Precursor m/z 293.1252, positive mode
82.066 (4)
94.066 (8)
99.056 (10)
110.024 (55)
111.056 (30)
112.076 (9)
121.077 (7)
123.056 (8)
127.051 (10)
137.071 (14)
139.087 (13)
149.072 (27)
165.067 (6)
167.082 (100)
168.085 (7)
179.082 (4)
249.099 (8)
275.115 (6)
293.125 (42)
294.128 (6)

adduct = [M+H]+
formula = C13H16N4O4
smiles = Cc1cc(C(=O)NC2COCC2Oc2cnn(C)c2)no1
instrument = Bruker timsTOF Pro 2
collision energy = 20/40/60 eV combined
ccs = 165.4
